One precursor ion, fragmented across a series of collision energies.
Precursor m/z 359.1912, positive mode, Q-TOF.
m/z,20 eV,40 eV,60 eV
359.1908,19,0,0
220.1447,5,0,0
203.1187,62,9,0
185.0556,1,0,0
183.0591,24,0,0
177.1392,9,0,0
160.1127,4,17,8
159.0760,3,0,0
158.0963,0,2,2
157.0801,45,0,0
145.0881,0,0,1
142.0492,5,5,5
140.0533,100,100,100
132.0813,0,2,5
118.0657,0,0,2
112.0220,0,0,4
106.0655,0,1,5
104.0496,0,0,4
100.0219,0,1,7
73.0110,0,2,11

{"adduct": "[M+H]+", "fragments": "203.1187 C12H15N2O+; 183.0591 C8H11N2OS+; 160.1127 C11H14N+; 157.0801 C7H13N2S+; 140.0533 C7H10NS+", "formula": "C19H26N4OS", "smiles": "N(C(=O)NC(C)(C)c1nc(C)cs1)C1CCN(c2ccccc2)CC1", "name": "3-[2-(4-methyl-1,3-thiazol-2-yl)propan-2-yl]-1-(1-phenylpiperidin-4-yl)urea"}
